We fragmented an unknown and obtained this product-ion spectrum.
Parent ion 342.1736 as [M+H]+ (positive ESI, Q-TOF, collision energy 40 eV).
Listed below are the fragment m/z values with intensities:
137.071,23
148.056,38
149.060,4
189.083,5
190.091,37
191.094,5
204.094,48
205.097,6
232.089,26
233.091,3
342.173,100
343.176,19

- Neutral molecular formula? C18H20FN5O
- Proposed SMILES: CCc1c(C(=O)NCc2ccc(-n3ccnc3C)c(F)c2)cnn1C
